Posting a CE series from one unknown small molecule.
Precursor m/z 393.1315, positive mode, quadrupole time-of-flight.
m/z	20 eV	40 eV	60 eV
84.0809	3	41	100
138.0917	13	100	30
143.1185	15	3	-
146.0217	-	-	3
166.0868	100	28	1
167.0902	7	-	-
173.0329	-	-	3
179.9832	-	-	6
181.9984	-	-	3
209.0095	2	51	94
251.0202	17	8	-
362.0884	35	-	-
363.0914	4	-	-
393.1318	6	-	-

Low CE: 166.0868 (C9H12NO2+) most intense. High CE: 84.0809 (C5H10N+) most intense.
{"adduct": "[M+H]+", "fragments": "362.0884 C15H16ClF3N3O2+, 251.0202 C9H7ClF3N2O+, 166.0868 C9H12NO2+, 143.1185 C7H15N2O+, 138.0917 C8H12NO+, 84.0809 C5H10N+", "formula": "C16H20ClF3N4O2", "smiles": "CNC(=O)C1CCCCN1C(=O)CCNc1ncc(C(F)(F)F)cc1Cl", "name": "1-(3-{[3-chloro-5-(trifluoromethyl)pyridin-2-yl]amino}propanoyl)-N-methylpiperidine-2-carboxamide"}
